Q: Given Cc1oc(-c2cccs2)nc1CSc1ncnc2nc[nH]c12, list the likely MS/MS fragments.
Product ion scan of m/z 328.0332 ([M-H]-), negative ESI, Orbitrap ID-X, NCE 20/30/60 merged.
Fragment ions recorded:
(57.9751, 0.047)|(92.0247, 0.095)|(123.9967, 0.028)|(149.9997, 0.225)|(151.0075, 1.000)|(328.0324, 0.120)
